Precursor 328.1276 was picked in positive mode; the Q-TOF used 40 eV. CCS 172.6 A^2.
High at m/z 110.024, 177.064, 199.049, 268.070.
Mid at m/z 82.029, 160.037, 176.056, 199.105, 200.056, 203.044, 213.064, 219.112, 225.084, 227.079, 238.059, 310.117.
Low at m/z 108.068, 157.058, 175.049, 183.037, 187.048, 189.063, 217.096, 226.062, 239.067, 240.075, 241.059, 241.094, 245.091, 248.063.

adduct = [M+H]+
neutral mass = 327.1195
candidate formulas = C10H22FN5O2S2 (+1.3 ppm), C15H16F3N3O2 (+2.6 ppm), C9H18F5N3O4 (-4.4 ppm), C8H13F4N9O (+7.4 ppm); 52 CHNOPSFCl formulas within 10 ppm
formula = C15H16F3N3O2
precursor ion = C15H17F3N3O2+
fragments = 268.070 C12H9F3N3O+; 219.112 C10H14F3N2+; 200.056 C9H7F3N2+; 199.049 C9H6F3N2+; 177.064 C7H8F3N2+; 176.056 C7H7F3N2+; 110.024 C5H4NO2+; 82.029 C4H4NO+
smiles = CCCNc1ccc(C(F)(F)F)cc1NC(=O)Cc1ccon1
